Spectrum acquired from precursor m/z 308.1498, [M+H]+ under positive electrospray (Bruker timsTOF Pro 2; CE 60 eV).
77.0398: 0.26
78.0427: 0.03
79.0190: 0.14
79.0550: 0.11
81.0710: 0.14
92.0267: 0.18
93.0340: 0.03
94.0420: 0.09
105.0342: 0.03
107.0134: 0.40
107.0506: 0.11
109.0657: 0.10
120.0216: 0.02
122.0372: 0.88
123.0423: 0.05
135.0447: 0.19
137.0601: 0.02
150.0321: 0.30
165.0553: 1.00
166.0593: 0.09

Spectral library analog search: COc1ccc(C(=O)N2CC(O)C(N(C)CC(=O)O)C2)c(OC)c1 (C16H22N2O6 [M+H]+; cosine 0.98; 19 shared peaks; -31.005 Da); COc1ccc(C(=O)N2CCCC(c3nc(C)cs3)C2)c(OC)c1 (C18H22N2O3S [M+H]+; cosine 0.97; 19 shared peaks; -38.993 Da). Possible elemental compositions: C16H21NO5 (+1.8 ppm), C11H22ClF4N3 (-4.3 ppm), C14H26FNOS2 (-4.8 ppm), C10H22N5O4P (+5.2 ppm), C20H21NS (+9.9 ppm); 24 CHNOPSFCl formulas within 10 ppm. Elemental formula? C16H21NO5. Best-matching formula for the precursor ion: C16H22NO5+. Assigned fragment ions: 165.0553 C9H9O3+, 122.0372 C7H6O2+, 77.0398 C6H5+. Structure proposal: COc1ccc(C(=O)NC2CCC(C(=O)O)CC2)c(OC)c1.
